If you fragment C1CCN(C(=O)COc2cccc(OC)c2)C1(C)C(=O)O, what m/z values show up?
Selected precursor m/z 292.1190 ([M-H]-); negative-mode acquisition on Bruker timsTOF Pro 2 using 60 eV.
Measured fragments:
80.0270, 11 = C5H4O-
92.0263, 3 = C6H4O-
108.0219, 100 = C6H4O2-
123.0454, 13 = C7H7O2-
128.0720, 4 = C6H10NO2-
Ion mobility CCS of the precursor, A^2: 166.5
